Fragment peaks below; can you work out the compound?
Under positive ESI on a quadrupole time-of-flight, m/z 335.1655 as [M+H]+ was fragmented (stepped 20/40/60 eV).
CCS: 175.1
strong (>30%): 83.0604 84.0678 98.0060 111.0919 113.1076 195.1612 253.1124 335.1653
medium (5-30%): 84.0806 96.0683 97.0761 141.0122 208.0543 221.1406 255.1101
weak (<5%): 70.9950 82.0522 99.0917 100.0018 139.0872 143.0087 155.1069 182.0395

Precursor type [M+H]+; M(neutral) = 335.1655 - 1.0073 = 334.1582 Da.
Taking C15H22N6OS from the 43 candidates at 10 ppm (+1.9 ppm error, RDBE 8).
Assigned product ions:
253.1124 C11H17N4OS+, loss of C4H6N2
195.1612 C10H19N4+, loss of C5H4N2OS
113.1076 C6H13N2+, loss of C9H10N4OS
111.0919 C6H11N2+, loss of C9H12N4OS
98.0060 C4H4NS+, loss of C11H19N5O
84.0678 C4H8N2+, loss of C11H15N4OS
83.0604 C4H7N2+, loss of C11H16N4OS
Solution: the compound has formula C15H22N6OS and SMILES CCN1CCN(C(=O)NCc2cscn2)CC1c1nccn1C.
